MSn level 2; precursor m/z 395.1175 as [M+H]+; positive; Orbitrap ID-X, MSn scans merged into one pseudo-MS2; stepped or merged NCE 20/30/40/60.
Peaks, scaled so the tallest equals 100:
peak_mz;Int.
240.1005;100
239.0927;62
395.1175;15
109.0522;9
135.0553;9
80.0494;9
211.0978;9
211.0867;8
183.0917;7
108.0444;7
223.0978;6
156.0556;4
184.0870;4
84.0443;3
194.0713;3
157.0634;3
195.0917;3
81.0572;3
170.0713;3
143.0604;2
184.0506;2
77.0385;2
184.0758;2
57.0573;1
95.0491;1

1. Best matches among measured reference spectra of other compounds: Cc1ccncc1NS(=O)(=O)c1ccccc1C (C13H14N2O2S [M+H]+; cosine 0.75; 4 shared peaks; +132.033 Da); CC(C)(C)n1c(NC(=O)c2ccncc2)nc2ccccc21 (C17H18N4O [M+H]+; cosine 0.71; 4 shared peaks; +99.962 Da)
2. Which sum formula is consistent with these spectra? C20H18N4O3S
3. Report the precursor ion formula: C20H19N4O3S+
4. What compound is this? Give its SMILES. Cc1ccc(S(=O)(=O)c2c(Nc3ccccc3)[nH]n3c(=O)cc(C)nc23)cc1
